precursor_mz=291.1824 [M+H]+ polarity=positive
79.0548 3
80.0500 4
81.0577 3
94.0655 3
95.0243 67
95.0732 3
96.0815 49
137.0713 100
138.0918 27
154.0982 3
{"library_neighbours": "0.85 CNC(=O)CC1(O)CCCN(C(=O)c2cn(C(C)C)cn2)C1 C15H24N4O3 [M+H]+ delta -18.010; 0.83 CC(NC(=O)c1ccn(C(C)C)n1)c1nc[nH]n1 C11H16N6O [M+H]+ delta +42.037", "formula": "C15H22N4O2", "smiles": "c1(C)noc(C)c1C(C)(C)NC(=O)c1ccn(C(C)C)n1", "instrument": "Bruker timsTOF Pro 2", "collision_energy": "40 eV", "ccs": "172.5"}
